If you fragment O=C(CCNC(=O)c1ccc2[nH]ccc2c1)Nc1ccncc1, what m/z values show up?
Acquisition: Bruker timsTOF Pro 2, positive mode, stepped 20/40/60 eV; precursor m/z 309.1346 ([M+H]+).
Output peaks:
```
#1 x=95.0613 y=100 (C5H7N2+)
#2 x=144.0454 y=75 (C9H6NO+)
#3 x=116.0504 y=33 (C8H6N+)
#4 x=149.0718 y=29 (C8H9N2O+)
#5 x=309.1357 y=23 (C17H17N4O2+)
#6 x=215.0823 y=13 (C12H11N2O2+)
#7 x=89.0396 y=3
#8 x=78.0350 y=3 (C5H4N+)
```
CCS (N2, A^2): 179.5
